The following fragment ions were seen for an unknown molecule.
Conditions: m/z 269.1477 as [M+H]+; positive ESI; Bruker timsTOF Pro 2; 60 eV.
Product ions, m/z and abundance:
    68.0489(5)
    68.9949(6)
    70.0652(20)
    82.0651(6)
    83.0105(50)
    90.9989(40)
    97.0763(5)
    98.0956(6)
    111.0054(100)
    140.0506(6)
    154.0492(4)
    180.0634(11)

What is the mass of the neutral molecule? 268.1399. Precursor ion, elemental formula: C11H20F3N2O2+. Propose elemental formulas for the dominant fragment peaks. 111.0054 C3H2F3O+, 90.9989 C3HF2O+, 83.0105 C2H2F3+. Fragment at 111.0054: C3H2F3O+. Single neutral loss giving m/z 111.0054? C8H18N2O. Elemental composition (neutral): C11H19F3N2O2. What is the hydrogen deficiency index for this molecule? 2. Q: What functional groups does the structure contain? amide; alcohol; tertiary amine; piperazine; trifluoromethyl. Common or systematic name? 3,3,3-trifluoro-1-[4-(2-hydroxybutyl)piperazin-1-yl]propan-1-one. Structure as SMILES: CCC(O)CN1CCN(C(=O)CC(F)(F)F)CC1.
